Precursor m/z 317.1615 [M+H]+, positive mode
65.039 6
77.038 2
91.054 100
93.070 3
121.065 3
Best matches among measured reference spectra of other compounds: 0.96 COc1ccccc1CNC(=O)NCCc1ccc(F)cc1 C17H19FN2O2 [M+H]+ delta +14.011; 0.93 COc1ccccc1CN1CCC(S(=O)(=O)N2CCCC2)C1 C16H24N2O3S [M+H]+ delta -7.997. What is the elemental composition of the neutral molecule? C16H20N4O3. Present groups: amide; methoxy; benzene ring; pyrrolidine. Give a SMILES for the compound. COc1ccccc1Cn1cc(C(=O)N2CCC(OC)C2)nn1. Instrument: Bruker timsTOF Pro 2. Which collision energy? 60 eV. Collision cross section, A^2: 174.6.
